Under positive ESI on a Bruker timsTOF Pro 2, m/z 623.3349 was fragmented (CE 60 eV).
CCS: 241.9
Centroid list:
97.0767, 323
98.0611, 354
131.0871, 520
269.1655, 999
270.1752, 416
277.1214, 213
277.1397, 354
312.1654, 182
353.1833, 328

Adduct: [2M+H]+
Formula: C18H21N3O2
Smiles: Cn1cc(NC(=O)CC2CCCc3ccccc32)cc1C(N)=O
